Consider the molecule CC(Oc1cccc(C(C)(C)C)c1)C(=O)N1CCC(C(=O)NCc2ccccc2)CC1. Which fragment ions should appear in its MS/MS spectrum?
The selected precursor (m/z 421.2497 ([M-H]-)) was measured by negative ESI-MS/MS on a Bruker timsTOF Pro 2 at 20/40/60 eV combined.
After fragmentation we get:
421.251	100
149.097	63
148.113	33
133.065	7
220.132	7
349.229	7
200.109	5
217.133	4
Collision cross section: 213.2
